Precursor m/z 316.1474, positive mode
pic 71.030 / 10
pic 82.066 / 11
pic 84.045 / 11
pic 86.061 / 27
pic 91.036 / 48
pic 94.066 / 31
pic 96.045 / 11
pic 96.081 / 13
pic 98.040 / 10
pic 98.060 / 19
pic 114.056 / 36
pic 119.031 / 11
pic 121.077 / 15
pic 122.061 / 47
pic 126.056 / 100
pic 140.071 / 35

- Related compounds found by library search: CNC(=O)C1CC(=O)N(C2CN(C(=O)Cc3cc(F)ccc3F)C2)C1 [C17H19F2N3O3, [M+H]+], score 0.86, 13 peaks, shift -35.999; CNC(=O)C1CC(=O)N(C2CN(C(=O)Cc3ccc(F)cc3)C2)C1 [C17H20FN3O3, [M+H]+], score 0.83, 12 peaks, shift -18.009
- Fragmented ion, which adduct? [M+H]+
- From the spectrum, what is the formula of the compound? C14H19F2N3O3
- Annotate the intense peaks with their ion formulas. 114.056 C5H8NO2+, 94.066 C6H8N+, 91.036 C4H5F2+
- Structure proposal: C1C(C(=O)NC)CC(=O)N1C1CN(C(=O)C2CC(F)(F)C2)C1
- Instrument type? Bruker timsTOF Pro 2
- CE: 60 eV
- CCS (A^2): 168.8
